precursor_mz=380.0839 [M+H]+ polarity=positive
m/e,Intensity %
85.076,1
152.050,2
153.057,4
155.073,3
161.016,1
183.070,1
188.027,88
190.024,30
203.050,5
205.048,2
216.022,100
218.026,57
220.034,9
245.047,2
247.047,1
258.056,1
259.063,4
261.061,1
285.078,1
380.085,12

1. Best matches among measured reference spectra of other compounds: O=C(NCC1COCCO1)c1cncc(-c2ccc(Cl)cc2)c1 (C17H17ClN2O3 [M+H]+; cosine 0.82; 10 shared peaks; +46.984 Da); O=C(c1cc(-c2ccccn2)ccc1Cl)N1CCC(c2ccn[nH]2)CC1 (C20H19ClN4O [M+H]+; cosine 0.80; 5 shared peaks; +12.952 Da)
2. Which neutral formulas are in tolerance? C12H21ClF3N3OS2 (-0.1 ppm), C17H18ClN3O3S (+2.3 ppm), C10H18ClF3N5O3P (-5.7 ppm), C18H19ClNO4P (+6.9 ppm), C11H23Cl2N3O5S (+8.1 ppm); 151 CHNOPSFCl formulas within 10 ppm
3. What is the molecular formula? C17H18ClN3O3S
4. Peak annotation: 259.063 C14H12ClN2O+, 188.027 C11H7ClN+
5. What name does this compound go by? N-{1-[5-(4-chlorophenyl)pyridine-3-carbonyl]pyrrolidin-3-yl}methanesulfonamide
6. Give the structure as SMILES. CS(=O)(=O)NC1CCN(C(=O)c2cncc(-c3ccc(Cl)cc3)c2)C1
7. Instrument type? Bruker timsTOF Pro 2
8. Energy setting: 40 eV
9. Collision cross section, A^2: 190.0
